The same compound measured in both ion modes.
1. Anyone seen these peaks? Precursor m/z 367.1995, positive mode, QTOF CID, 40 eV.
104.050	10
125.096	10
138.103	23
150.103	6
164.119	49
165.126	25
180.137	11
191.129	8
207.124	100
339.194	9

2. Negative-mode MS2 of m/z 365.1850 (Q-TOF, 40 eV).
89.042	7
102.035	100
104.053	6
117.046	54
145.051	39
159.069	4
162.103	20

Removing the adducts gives 366.1922 from 367.1995 as [M+H]+; 366.1923 from 365.1850 as [M-H]-.
{"formula": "C18H22N8O", "fragments": "from the [M-H]- precursor, 162.103 C9H12N3-, 159.069 C8H7N4-, 145.051 C7H5N4-, 117.046 C7H5N2-", "smiles": "CC(C)c1nnc2n1CC(NC(=O)Cn1nnc(-c3ccccc3)n1)CC2"}
